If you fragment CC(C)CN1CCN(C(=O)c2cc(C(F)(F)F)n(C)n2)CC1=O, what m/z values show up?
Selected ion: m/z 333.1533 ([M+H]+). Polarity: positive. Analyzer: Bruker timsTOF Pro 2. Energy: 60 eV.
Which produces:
strong (>30%): 177.0278 [C6H4F3N2O+]
medium (5-30%): 80.0368 [C4H4N2+] 176.0438 [C6H5F3N3+]
weak (<5%): 99.0354 101.0201 102.0152 109.0202 [C5H2FN2+] 156.0373 [C6H4F2N3+]
CCS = 176.2
